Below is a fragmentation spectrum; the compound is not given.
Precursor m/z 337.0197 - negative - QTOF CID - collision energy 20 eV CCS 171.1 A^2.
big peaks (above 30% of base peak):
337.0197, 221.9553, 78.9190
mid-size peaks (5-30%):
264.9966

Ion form [M-H]-; neutral M computed as 337.0197 + 1.0073 = 338.0270.
Allowing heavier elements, C14H15BrN2O3 fits at +1.1 ppm (RDBE 8).
Which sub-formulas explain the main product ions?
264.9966 C11H10BrN2O-, loss of C3H4O2
221.9553 C9H5BrNO-, loss of C5H9NO2
78.9190 Br-, loss of C14H14N2O3; bromide
With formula C14H15BrN2O3, the structure that explains the spectrum is C(c1ncc(-c2ccccc2Br)o1)N(C)CCC(=O)O.
